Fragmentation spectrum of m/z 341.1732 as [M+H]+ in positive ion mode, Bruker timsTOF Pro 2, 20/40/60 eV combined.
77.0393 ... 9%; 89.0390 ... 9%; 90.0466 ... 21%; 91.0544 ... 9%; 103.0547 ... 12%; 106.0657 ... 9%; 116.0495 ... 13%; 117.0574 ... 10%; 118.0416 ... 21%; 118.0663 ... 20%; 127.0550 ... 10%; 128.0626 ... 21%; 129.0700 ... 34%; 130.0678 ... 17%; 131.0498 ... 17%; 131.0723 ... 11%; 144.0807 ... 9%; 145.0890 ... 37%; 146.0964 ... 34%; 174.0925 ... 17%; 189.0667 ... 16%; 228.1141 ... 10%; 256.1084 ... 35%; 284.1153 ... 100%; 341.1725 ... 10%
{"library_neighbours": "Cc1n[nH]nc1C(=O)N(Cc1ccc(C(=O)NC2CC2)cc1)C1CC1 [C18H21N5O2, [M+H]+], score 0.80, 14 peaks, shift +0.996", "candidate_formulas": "C16H24F4O3 (-0.7 ppm), C14H29O7P (+2.5 ppm), C17H20N6O2 (+3.4 ppm), C13H25FN2O7 (+4.0 ppm); 48 CHNOPSFCl formulas within 10 ppm", "formula": "C17H20N6O2", "precursor_ion": "C17H21N6O2+", "fragments": "284.1153 C14H14N5O2+, 146.0964 C10H12N+, 145.0890 C10H11N+, 129.0700 C10H9+, 128.0626 C10H8+", "smiles": "O=C(NC1CC1)c1ccc(CN(C(=O)Cn2cnnn2)C2CC2)cc1"}
